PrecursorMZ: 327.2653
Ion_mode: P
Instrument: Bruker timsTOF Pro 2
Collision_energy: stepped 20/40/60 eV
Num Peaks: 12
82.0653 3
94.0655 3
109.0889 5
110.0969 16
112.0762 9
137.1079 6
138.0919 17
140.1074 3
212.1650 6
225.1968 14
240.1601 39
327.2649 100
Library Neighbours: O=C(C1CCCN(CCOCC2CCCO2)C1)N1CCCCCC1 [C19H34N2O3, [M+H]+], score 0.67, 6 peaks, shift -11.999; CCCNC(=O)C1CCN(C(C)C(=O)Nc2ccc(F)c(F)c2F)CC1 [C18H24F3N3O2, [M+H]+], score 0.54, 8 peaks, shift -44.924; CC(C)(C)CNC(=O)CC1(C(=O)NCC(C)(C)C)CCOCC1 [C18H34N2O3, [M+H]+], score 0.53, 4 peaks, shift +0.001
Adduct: [M+H]+
Formula: C18H34N2O3
Fragments: 240.1601 C13H22NO3+, 225.1968 C13H25N2O+, 138.0919 C8H12NO+, 112.0762 C6H10NO+, 110.0969 C7H12N+
Smiles: C1(COCCN2CCC(C(=O)NC(C)C(C)C)CC2)CCCO1
